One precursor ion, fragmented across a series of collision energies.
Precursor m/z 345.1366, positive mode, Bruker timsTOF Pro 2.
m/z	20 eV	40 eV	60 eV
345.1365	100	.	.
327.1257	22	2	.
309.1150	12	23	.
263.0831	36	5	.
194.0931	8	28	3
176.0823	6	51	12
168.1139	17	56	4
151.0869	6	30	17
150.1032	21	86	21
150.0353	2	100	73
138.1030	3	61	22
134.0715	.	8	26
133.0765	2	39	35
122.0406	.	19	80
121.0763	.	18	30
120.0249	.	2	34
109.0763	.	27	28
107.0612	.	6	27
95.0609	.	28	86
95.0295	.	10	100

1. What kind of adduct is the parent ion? [M+H]+
2. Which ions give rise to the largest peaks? 327.1257 C17H16FN4O2+, 309.1150 C17H14FN4O+, 263.0831 C13H12FN2O3+, 176.0823 C9H10N3O+, 151.0869 C8H11N2O+, 150.0353 C8H5FNO+, 138.1030 C7H12N3+, 134.0715 C7H8N3+
3. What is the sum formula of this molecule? C17H17FN4O3
4. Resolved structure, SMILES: n1(C)nccc1C1OCCC1NC(=O)Cc1noc2ccc(F)cc12
